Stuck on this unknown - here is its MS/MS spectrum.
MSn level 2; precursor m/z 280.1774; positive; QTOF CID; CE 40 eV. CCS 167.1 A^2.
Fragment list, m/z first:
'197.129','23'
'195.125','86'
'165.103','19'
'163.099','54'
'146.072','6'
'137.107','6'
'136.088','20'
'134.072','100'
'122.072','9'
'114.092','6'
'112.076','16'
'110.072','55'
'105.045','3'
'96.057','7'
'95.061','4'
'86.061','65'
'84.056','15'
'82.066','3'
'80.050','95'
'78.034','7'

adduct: [M+H]+
fragments: 195.125 C9H15N4O+; 134.072 C7H8N3+; 80.050 C5H6N+
formula: C13H21N5O2
smiles: COC1CC(c2nc(C)n[nH]2)N(CC(=O)NC2CC2)C1
